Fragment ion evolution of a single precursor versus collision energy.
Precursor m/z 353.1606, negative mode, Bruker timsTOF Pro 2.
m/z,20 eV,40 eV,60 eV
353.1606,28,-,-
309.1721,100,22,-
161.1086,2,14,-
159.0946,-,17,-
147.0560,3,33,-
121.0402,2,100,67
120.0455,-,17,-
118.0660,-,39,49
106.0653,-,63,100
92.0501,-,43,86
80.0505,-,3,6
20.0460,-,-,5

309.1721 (C18H21N4O-) rules the low-energy spectrum, and 106.0653 (C7H8N-) rules the high-energy one.
adduct	[M-H]-
fragments	309.1721 C18H21N4O-, 161.1086 C10H13N2-, 147.0560 C8H7N2O-, 121.0402 C6H5N2O-, 120.0455 C7H6NO-, 118.0660 C8H8N-, 106.0653 C7H8N-, 92.0501 C6H6N-
formula	C19H22N4O3
name	6-{[2-(4-phenylpiperazin-1-yl)ethyl]carbamoyl}pyridine-3-carboxylic acid
smiles	C(=O)(O)c1ccc(C(=O)NCCN2CCN(c3ccccc3)CC2)nc1
